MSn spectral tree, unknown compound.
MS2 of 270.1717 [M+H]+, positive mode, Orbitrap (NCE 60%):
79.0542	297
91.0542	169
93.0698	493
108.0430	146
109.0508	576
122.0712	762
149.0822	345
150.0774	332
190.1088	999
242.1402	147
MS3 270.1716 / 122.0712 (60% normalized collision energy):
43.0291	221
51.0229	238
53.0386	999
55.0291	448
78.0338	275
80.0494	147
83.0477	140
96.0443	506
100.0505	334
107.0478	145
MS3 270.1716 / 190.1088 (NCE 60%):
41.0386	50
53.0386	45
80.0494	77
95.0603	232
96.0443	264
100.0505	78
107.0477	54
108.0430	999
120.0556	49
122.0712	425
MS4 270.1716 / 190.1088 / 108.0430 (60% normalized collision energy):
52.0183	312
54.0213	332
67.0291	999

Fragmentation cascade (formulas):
C15H20N5+, minus C6H8 gives C9H12N5+
{"formula": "C15H19N5", "smiles": "Cc1nc(NCC2CC3C=CC2CC3)cc2nncn12"}
